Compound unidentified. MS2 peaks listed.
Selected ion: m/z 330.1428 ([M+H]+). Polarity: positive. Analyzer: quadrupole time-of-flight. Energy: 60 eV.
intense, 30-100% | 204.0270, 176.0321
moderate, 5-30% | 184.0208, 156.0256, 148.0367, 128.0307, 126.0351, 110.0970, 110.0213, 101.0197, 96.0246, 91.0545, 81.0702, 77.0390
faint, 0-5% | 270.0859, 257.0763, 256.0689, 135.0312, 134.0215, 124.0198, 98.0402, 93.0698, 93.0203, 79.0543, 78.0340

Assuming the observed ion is [M+H]+, M is 330.1428 - 1.0073 = 329.1355 Da.
Elemental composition C15H18F3N3O2 (+1.3 ppm, RDBE 7), picked from 48 formulas within 10 ppm.
The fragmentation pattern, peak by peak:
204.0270 C8H5F3NO2+, loss of C7H14N2
184.0208 C8H4F2NO2+, loss of C7H15FN2
176.0321 C7H5F3NO+, loss of C8H14N2O
156.0256 C7H4F2NO+, loss of C8H15FN2O
148.0367 C6H5F3N+, loss of C9H14N2O2
128.0307 C6H4F2N+, loss of C9H15FN2O2
110.0970 C7H12N+, loss of C8H7F3N2O2
81.0702 C6H9+, loss of C9H10F3N3O2
77.0390 C6H5+, loss of C9H14F3N3O2
Which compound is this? 3-{3a-amino-octahydrocyclopenta[c]pyrrole-2-carbonyl}-1-(2,2,2-trifluoroethyl)-1,2-dihydropyridin-2-one, C15H18F3N3O2, SMILES NC12CCCC1CN(C(=O)c1cccn(CC(F)(F)F)c1=O)C2.
